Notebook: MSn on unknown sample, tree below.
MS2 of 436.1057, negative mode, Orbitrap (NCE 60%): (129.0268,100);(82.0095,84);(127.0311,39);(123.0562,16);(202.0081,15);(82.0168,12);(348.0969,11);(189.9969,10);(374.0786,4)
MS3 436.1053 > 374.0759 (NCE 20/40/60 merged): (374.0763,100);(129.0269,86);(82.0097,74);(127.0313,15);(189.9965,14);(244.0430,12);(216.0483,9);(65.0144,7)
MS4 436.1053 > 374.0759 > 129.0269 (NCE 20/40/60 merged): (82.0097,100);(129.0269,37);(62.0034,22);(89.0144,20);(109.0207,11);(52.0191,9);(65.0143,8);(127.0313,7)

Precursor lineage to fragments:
C19H17F3N5O2S- -(CH3FN2)-> C18H14F2N3O2S- -(C13H11NO2S)-> C5H3F2N2-
1. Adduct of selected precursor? [M-H]-
2. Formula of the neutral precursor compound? C19H18F3N5O2S
3. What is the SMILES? CC1OCC2(c3cc(NC(=O)c4cnc(C(F)F)cn4)ccc3F)N=C(N)SCC12
4. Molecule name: Elenbecestat
